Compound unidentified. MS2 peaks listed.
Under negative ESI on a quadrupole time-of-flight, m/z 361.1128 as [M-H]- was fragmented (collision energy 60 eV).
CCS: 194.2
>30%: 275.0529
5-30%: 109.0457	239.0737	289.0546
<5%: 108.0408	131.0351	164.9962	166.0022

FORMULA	C19H20ClFN2O2
GROUPS	amide; tertiary amine; benzene ring; morpholine; aryl fluoride; aryl chloride
SMILES	Cc1cc(C(=O)Nc2ccc(CN3CCOCC3)c(Cl)c2)ccc1F
NAME	N-{3-chloro-4-[(morpholin-4-yl)methyl]phenyl}-4-fluoro-3-methylbenzamide
